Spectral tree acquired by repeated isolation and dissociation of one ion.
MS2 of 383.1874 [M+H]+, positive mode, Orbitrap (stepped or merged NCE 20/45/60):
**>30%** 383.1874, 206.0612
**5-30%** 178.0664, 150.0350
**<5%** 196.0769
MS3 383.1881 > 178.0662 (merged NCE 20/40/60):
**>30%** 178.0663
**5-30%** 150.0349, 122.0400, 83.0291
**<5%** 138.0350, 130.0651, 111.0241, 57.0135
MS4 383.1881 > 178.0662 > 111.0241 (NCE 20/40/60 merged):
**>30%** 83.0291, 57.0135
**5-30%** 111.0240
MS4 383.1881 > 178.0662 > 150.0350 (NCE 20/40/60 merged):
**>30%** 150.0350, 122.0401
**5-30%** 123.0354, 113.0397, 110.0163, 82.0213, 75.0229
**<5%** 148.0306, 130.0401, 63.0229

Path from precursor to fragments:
C21H24FN4O2+ -(C11H15N3O)-> C10H9FNO+ -(C2H4)-> C8H5FNO+
FORMULA	C21H23FN4O2
SMILES	Cc1ccncc1N1CCN(C(=O)c2cc(N3CCCC3=O)ccc2F)CC1
